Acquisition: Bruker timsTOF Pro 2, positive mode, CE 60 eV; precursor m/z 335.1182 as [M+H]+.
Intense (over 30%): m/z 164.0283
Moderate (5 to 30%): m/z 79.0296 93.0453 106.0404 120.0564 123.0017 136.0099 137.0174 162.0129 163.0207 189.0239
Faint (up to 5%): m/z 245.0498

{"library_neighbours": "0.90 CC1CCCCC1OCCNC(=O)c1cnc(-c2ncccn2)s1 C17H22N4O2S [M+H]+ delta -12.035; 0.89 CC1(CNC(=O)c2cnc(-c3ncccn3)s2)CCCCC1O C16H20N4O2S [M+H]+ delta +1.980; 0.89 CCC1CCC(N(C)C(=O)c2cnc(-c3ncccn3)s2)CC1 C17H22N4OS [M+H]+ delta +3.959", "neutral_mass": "334.1100", "formula": "C15H18N4O3S", "fragments": "189.0239 C8H5N4S+, 164.0283 C7H6N3S+, 162.0129 C7H4N3S+, 79.0296 C4H3N2+", "smiles": "COC(=O)C(NC(=O)c1cnc(-c2ncccn2)s1)C(C)(C)C"}
